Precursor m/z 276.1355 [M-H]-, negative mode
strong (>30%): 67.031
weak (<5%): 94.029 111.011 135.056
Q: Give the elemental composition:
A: C14H19N3O3
Q: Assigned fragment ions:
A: 135.056 C7H7N2O-; 67.031 C3H3N2-
Q: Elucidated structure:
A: CC1CCN(C(=O)C2CC2C(=O)O)CC1n1ccnc1
Q: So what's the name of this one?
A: 2-[3-(1H-imidazol-1-yl)-4-methylpiperidine-1-carbonyl]cyclopropane-1-carboxylic acid
Q: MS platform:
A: Bruker timsTOF Pro 2
Q: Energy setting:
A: 40 eV
Q: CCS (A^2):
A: 164.2
